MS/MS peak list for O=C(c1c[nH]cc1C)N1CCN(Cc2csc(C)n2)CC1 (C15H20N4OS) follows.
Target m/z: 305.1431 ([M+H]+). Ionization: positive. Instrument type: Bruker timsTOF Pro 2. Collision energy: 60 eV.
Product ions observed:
108.0448   100 (C6H6NO+); 112.0216   44 (C5H6NS+); 70.9952   32; 80.0497   22 (C5H6N+); 85.0764   2 (C4H9N2+); 78.0334   2 (C5H4N+)
